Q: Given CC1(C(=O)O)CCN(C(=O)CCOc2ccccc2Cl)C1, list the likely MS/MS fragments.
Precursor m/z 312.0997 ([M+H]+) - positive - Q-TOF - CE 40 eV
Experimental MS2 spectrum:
84.0813:100[C5H10N+] 112.0766:34[C6H10NO+] 113.0158:9[C6H6Cl+] 128.0715:47[C6H10NO2+] 130.0872:21[C6H12NO2+] 141.0111:36[C7H6ClO+] 156.1026:13[C8H14NO2+] 184.0981:39[C9H14NO3+]
CCS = 170.7
